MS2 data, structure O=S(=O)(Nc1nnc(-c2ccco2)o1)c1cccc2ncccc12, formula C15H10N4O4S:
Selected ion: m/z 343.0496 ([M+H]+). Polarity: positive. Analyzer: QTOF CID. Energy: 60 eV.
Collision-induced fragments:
strong (>30%): 129.058 [C9H7N+]
medium (5-30%): 235.018
weak (<5%): 102.047 117.058 128.050 [C9H6N+] 145.053
CCS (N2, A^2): 180.2
